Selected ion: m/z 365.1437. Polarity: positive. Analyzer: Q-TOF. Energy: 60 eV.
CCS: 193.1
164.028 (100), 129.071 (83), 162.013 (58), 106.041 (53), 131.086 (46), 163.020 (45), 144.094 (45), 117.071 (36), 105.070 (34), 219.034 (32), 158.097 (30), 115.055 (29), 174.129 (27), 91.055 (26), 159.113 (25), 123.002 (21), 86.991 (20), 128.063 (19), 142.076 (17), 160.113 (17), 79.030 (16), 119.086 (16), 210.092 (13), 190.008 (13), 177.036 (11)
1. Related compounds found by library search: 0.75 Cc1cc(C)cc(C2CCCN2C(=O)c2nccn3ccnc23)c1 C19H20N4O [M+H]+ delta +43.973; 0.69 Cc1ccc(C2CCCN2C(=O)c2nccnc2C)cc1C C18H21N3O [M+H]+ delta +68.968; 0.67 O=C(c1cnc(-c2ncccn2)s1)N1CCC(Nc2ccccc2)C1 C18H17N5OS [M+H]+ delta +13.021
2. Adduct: [M+H]+
3. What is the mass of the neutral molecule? 364.1358
4. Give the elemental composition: C20H20N4OS
5. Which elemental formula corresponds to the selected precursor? C20H21N4OS+
6. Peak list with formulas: 164.028 C7H6N3S+; 162.013 C7H4N3S+; 144.094 C11H12+; 131.086 C10H11+; 129.071 C10H9+
7. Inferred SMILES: C(=O)(c1cnc(-c2ncccn2)s1)N1CCc2c(cccc2C(C)C)C1
